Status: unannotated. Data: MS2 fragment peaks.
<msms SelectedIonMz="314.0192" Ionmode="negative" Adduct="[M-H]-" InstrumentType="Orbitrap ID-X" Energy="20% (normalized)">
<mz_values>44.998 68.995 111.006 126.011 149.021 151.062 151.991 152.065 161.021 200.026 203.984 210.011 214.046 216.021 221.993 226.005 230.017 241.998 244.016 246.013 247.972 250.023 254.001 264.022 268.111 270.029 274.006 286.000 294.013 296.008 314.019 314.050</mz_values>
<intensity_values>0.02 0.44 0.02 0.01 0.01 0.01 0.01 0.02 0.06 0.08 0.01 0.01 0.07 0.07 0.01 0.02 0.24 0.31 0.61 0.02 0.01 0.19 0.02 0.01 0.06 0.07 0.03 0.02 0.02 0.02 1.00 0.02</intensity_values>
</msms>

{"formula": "C14H9ClF3NO2", "class": "Organoheterocyclic compounds / Benzoxazines", "name": "efavirenz", "smiles": "O=C1Nc2ccc(Cl)cc2C(C#CC2CC2)(C(F)(F)F)O1"}
